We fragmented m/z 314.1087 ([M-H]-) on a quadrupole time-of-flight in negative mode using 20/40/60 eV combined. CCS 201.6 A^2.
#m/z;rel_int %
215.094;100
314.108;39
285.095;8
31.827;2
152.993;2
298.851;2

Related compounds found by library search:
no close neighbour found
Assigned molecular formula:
C15H17N5OS
Output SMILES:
C1CN(C(=O)c2ccccn2)CC1Nc1nc(C2CC2)ns1
